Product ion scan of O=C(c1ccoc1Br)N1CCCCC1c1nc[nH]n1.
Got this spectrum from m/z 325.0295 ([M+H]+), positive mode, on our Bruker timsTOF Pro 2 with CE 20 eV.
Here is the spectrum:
strong (>30%): 172.924 [C5H2BrO2+] 325.030 [C12H14BrN4O2+]
medium (5-30%): 84.081 [C5H10N+] 136.087 [C7H10N3+] 179.093 [C8H11N4O+] 245.104 [C12H13N4O2+] 255.997 [C10H11BrNO2+]
weak (<5%): 70.066 [C4H8N+] 151.098 [C7H11N4+] 241.981 [C9H9BrNO2+] 255.972
